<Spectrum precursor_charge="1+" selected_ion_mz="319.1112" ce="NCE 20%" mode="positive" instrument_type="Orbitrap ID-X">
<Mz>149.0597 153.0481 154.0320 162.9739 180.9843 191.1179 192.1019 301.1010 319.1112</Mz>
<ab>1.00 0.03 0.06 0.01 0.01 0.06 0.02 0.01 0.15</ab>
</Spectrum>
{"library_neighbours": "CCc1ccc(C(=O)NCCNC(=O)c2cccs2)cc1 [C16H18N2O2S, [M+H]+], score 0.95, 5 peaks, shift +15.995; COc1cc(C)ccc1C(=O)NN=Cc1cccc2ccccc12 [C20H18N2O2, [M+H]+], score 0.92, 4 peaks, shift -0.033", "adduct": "[M+H]+", "candidate_formulas": "C16H18N2O3S (+0.3 ppm), C14H12F2N6O (-0.4 ppm), C11H21F2O6P (-1.4 ppm), C11H25Cl2N2O2P (+2.7 ppm), C13H16F2N2O5 (+3.8 ppm); 34 CHNOPSFCl formulas within 5 ppm", "formula": "C16H18N2O3S", "fragments": "191.1179 C11H15N2O+; 154.0320 C7H8NOS+; 153.0481 C7H9N2S+; 149.0597 C9H9O2+", "groups": "amide, methoxy, benzene ring, thiophene", "smiles": "COc1c(C)cccc1C(=O)NCCNC(=O)c1cccs1", "name": "N-(2-{[(2-methoxy-3-methylphenyl)carbonyl]amino}ethyl)thiophene-2-carboxamide"}
